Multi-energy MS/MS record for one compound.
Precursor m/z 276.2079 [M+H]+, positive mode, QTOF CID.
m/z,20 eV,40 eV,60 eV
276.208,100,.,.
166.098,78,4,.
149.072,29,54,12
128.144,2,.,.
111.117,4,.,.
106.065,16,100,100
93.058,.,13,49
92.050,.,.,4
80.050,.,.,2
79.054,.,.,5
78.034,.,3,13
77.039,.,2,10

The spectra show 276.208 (C16H26N3O+) as the strongest signal at low energy, with 106.065 (C7H8N+) taking its place at high energy.
Formula: C16H25N3O
Smiles: C1CCCC(NC(=O)NCCc2cccnc2)CCC1
